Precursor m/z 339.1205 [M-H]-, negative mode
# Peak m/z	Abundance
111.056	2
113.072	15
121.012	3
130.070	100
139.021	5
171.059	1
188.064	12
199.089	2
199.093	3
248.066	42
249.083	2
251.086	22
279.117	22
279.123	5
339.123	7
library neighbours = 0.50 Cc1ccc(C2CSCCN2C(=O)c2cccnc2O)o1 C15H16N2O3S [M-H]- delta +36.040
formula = C16H24N2O2S2
precursor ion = C16H23N2O2S2-
fragments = 279.117 C14H19N2O2S-, 251.086 C12H15N2O2S-, 248.066 C9H16N2O2S2-, 139.021 C7H7OS-, 130.070 C6H12NS-, 121.012 C7H5S-, 113.072 C5H9N2O-
groups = urea; thioether; benzene ring
smiles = CC1(C)CN(C(=O)NCCS(=O)Cc2ccccc2)CCS1
instrument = Bruker timsTOF Pro 2
collision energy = 20/40 eV combined
ccs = 182.1
